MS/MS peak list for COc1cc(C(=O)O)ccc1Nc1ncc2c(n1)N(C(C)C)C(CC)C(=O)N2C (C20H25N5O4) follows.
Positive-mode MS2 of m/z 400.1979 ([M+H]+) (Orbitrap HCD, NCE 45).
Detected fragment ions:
30-100%: 326.125, 358.150, 400.198
5-30%: 314.088, 314.161, 328.104
0-5%: 282.135, 297.053, 329.111, 343.127
